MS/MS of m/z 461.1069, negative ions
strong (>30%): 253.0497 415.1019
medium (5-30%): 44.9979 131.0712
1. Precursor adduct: [M+HCOO]-
2. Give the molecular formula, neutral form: C21H20O9
3. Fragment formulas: 415.1019 C21H19O9-; 253.0497 C15H9O4-; 131.0712 C6H11O3-; 44.9979 CHO2-
4. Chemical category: Isoflavonoid O-glycosides
5. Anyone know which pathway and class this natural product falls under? Shikimates and Phenylpropanoids; Isoflavonoids
6. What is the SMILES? O=c1c(-c2ccc(O)cc2)coc2cc(OC3OC(CO)C(O)C(O)C3O)ccc12
7. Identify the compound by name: Daidzin
8. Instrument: Orbitrap ID-X
9. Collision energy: NCE 20
